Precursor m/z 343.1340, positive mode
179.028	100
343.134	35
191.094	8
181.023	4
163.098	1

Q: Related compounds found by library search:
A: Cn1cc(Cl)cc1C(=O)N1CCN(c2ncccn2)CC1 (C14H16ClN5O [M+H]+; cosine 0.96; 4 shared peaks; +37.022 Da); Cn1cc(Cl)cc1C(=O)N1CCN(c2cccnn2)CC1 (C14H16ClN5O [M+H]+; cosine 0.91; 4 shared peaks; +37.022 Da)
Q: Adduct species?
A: [M+H]+
Q: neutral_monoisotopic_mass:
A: 342.1263
Q: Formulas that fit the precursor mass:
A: C16H18N6OS (+1.3 ppm), C11H13F3N10 (-2.8 ppm), C18H24F2S2 (-5.9 ppm), C8H14F4N10O (-6.1 ppm); 73 CHNOPSFCl formulas within 10 ppm
Q: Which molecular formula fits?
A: C16H18N6OS
Q: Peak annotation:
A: 191.094 C9H11N4O+; 179.028 C8H7N2OS+
Q: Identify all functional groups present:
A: amide, piperazine, thiophene, pyrazole, pyrimidine
Q: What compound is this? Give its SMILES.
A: Cc1nn(C)c2sc(C(=O)N3CCN(c4ncccn4)CC3)cc12
Q: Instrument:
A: Bruker timsTOF Pro 2
Q: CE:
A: 20 eV
Q: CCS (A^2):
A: 179.9
